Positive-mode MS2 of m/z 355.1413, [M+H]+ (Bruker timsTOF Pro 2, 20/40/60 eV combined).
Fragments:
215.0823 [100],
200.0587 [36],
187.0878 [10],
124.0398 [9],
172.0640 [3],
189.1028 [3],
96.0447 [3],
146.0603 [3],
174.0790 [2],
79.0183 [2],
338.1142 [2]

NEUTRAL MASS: 354.1328
FRAGMENTS: 215.0823 C12H11N2O2+, 200.0587 C11H8N2O2+, 187.0878 C11H11N2O+
FORMULA: C18H18N4O4
GROUPS: amide; methoxy; benzene ring; furan; pyrazole
SMILES: COc1ccccc1-c1nn(C)cc1C(=O)NCc1ccc(C(N)=O)o1
